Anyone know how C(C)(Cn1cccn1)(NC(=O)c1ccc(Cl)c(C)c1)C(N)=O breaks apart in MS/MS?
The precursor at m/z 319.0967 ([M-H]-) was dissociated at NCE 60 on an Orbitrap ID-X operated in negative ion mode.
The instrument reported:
41.9981   44 = CNO-
67.0296   100 = C3H3N2-
125.0158   6 = C7H6Cl-
167.0263   5
